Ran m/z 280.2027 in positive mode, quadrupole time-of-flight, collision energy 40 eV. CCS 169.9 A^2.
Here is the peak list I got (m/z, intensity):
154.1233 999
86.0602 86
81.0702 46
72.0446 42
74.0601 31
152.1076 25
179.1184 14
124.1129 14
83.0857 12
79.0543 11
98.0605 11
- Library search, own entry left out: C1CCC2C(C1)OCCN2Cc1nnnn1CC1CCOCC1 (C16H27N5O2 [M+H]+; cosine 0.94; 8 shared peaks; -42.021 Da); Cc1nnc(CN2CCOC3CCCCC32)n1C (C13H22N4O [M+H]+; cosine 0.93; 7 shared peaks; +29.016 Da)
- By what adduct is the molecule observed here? [M+H]+
- Which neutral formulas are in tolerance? C8H25N9S (+0.2 ppm), C15H25N3O2 (+2.7 ppm), C13H30NO3P (-3.2 ppm), C12H29N3O2S (-9.4 ppm); 8 CHNOPSFCl formulas within 10 ppm
- Top-ranked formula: C15H25N3O2
- Product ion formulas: 154.1233 C9H16NO+, 86.0602 C4H8NO+, 81.0702 C6H9+, 74.0601 C3H8NO+, 72.0446 C3H6NO+
- Structural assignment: CC(C)(C)c1nc(CN2CCOC3CCCCC32)no1
